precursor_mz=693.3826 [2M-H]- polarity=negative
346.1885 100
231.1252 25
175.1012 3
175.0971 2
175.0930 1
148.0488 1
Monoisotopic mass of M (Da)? 347.1957
What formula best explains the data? C17H25N5O3
What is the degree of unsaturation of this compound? 8
functional_groups: urea
Predicted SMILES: C=CC(C)ONC(=O)N1CCc2nnc(N3CCCOCC3)cc2C1
Instrument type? Bruker timsTOF Pro 2
CE: 20 eV
Collision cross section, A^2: 255.3
